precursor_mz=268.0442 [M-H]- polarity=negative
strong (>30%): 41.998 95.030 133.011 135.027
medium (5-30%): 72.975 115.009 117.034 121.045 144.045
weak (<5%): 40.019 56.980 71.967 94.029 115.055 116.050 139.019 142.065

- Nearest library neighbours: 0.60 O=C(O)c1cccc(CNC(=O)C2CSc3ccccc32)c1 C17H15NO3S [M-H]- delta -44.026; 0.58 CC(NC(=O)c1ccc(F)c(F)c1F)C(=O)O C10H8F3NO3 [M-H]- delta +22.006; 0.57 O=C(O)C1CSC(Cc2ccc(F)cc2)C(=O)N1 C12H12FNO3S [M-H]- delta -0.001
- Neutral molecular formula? C12H12FNO3S
- Formula, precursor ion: C12H11FNO3S-
- Which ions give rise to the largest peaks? 144.045 C9H6NO-; 135.027 C8H7S-; 133.011 C8H5S-; 121.045 C8H6F-; 115.009 C4H5NOS-; 95.030 C6H4F-; 72.975 C2HOS-; 41.998 CNO-
- What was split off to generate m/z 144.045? C3H5FO2S
- What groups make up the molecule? carboxylic acid, lactam, thioether, benzene ring, aryl fluoride
- Which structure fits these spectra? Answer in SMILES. O=C(O)C1CSC(Cc2ccccc2F)C(=O)N1
- Instrument: Orbitrap ID-X
- Collision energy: NCE 60%
